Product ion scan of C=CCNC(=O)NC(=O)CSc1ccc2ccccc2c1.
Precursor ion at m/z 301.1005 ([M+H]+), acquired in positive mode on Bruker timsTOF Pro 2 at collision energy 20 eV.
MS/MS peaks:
strong (>30%): 173.0427 [C11H9S+] 201.0378 [C12H9OS+] 218.0641 [C12H12NOS+]
medium (5-30%): 175.0399
weak (<5%): 101.0709 [C4H9N2O+] 141.0664 [C6H9N2O2+] 203.0344
CCS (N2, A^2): 163.7
